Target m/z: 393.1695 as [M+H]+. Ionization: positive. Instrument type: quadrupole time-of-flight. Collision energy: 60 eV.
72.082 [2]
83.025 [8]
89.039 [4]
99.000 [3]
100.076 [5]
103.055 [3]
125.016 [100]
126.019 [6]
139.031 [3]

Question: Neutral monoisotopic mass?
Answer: 392.1615
Question: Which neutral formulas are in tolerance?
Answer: C19H25ClN4O3 (+1.8 ppm), C17H30ClN2O4P (-2.4 ppm), C11H30Cl2N8OS (-4.6 ppm), C12H30ClFN6OS2 (+6.9 ppm); 129 CHNOPSFCl formulas within 10 ppm
Question: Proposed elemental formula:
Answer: C19H25ClN4O3
Question: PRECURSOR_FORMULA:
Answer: C19H26ClN4O3+
Question: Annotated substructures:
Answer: urea, benzene ring, morpholine, aryl chloride
Question: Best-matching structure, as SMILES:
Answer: N1(C(=O)NC(c2ccccc2Cl)C(C)C)CC(C)OC(c2nc(C)no2)C1
